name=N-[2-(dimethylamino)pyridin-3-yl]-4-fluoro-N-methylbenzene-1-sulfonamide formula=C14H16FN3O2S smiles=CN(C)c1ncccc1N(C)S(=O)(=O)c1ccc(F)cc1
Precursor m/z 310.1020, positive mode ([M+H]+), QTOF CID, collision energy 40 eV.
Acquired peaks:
           m/z    intensidade     atribuição
       79.0419             25         C5H5N+
       92.0496             26         C6H6N+
       93.0575            409
      105.0575             73         C7H7N+
      107.0606            224        C6H7N2+
      119.0605             80        C7H7N2+
      120.0672             69        C7H8N2+
      121.0762            122        C7H9N2+
      122.0842            999       C7H10N2+
      133.0762             23        C8H9N2+
      136.0871            208       C7H10N3+
      151.1109             43
CCS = 164.1
